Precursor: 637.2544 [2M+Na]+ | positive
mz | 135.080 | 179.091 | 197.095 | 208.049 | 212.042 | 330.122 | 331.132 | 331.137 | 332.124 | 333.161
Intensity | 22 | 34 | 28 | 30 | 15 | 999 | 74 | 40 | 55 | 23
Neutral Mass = 307.1321
Formula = C18H17N3O2
Precursor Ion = C36H34N6NaO4+
Name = N-[2-(2-methoxyphenyl)ethyl]quinoxaline-2-carboxamide
Smiles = C(Cc1ccccc1OC)NC(=O)c1cnc2ccccc2n1
Instrument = Bruker timsTOF Pro 2
Collision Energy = 60 eV
Ccs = 245.4
